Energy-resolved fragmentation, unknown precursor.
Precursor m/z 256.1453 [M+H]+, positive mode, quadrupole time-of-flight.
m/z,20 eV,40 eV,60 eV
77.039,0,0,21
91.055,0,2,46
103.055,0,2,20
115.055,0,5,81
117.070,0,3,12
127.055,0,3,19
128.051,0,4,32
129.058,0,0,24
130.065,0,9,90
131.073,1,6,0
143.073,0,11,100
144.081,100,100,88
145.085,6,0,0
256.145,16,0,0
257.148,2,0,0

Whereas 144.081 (C10H10N+) is the most intense fragment under gentle conditions, 143.073 (C10H9N+) prevails under harsh ones.
FRAGMENTS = 144.081 C10H10N+; 143.073 C10H9N+; 130.065 C9H8N+; 129.058 C9H7N+; 128.051 C9H6N+; 127.055 C10H7+; 115.055 C9H7+; 77.039 C6H5+
FORMULA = C15H17N3O
NAME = N-(2-cyanoethyl)-N-methyl-2-(3-methyl-1H-indol-1-yl)acetamide
SMILES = Cc1cn(CC(=O)N(C)CCC#N)c2ccccc12
